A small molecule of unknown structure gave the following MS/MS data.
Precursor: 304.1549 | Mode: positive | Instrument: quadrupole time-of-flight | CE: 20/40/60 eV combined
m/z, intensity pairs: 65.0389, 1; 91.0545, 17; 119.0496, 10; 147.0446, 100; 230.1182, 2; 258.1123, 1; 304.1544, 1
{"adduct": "[M+H]+", "formula": "C17H21NO4", "smiles": "c1c(C(=O)NC2(C(=O)OCC)CCCC2)ccc2c1CCO2"}
